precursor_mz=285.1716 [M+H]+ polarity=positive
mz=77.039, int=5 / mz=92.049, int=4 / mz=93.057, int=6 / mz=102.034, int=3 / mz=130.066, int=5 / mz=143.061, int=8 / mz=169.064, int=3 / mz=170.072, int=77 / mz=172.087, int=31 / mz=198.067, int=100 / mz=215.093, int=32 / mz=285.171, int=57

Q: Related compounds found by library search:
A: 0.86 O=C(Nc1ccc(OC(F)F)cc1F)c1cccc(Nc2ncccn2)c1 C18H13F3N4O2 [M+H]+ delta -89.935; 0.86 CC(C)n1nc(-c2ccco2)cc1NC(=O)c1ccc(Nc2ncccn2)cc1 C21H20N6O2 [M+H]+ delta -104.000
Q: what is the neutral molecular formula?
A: C16H20N4O
Q: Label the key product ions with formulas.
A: 215.093 C11H11N4O+; 198.067 C11H8N3O+; 172.087 C10H10N3+; 170.072 C10H8N3+; 143.061 C9H7N2+
Q: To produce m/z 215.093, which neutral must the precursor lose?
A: C5H10
Q: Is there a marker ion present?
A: 77.039 = phenyl
Q: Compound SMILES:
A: CC(C)C(C)NC(=O)c1cccc(Nc2ncccn2)c1
Q: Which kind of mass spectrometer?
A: Bruker timsTOF Pro 2
Q: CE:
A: 20/40/60 eV combined
Q: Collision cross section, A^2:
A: 175.1
